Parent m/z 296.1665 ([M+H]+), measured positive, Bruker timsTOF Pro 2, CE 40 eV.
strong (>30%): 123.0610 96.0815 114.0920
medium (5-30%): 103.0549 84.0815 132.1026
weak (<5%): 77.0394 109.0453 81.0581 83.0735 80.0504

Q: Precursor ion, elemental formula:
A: C16H23FNO3+
Q: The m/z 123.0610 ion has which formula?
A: C8H8F+
Q: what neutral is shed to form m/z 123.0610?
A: C8H15NO3
Q: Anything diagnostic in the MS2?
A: 109.0453 = fluorobenzyl, 84.0815 = tetrahydropyridinium (piperidine type)
Q: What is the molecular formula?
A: C16H22FNO3
Q: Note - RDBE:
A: 6
Q: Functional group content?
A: amide; alcohol; benzene ring; piperidine; aryl fluoride
Q: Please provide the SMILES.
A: CC(CC(=O)N1CCCC(O)(CO)C1)c1ccc(F)cc1
